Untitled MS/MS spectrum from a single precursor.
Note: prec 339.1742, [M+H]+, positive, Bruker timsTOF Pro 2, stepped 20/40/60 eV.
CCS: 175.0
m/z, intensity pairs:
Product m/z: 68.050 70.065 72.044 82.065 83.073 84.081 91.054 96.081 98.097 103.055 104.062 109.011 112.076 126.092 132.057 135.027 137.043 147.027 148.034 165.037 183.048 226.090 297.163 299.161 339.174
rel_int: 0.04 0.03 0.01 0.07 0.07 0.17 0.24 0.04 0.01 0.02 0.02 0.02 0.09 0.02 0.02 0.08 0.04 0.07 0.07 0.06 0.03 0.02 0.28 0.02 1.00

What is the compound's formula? C17H26N2O3S
Which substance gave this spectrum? N-[(1-acetylpyrrolidin-3-yl)methyl]-N-methyl-2-(propan-2-yl)benzene-1-sulfonamide
Report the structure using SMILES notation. CC(=O)N1CCC(CN(C)S(=O)(=O)c2ccccc2C(C)C)C1
